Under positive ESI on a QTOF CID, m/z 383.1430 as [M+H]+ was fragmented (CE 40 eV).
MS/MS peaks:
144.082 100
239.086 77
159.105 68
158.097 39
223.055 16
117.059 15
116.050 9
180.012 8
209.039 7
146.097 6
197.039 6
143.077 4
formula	C21H22N2O3S
smiles	c12ccccc1c(OCCN1c3ccc(S(N)(=O)=O)cc3CC1C)ccc2
name	2-methyl-1-[2-(naphthalen-1-yloxy)ethyl]-2,3-dihydro-1H-indole-5-sulfonamide
